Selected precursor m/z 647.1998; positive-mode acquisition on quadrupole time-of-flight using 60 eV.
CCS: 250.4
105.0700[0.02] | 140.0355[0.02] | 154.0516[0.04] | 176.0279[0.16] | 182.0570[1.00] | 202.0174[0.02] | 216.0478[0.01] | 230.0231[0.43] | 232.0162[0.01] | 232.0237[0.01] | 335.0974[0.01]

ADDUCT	[2M+Na]+
NEUTRAL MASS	312.1045
FORMULA	C16H16N4OS
PRECURSOR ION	C32H32N8NaO2S2+
SMILES	Cc1cccc(CS(=O)Cc2nnnn2-c2ccccc2)c1
